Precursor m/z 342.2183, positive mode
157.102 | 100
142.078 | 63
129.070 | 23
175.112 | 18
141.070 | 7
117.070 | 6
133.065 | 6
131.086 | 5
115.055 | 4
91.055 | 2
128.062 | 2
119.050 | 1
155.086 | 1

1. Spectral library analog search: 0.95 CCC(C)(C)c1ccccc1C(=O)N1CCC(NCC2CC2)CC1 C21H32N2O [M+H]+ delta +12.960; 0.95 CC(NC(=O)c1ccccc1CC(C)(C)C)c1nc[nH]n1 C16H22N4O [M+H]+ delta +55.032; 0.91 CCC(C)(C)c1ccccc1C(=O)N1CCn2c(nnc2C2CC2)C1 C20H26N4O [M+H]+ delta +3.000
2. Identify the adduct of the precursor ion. [M+H]+
3. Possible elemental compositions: C11H29FN7O2P (+1.7 ppm), C20H27N3O2 (+2.0 ppm), C19H32ClNO2 (-3.3 ppm), C13H24FN9O (+6.6 ppm); 30 CHNOPSFCl formulas within 10 ppm
4. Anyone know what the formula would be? C20H27N3O2
5. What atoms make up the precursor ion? C20H28N3O2+
6. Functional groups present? amide; benzene ring; pyrazole
7. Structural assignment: CCC(C)(C)c1ccccc1C(=O)NC1CCOC1c1cnn(C)c1
8. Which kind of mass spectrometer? Bruker timsTOF Pro 2
9. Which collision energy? 40 eV
10. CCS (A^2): 191.5
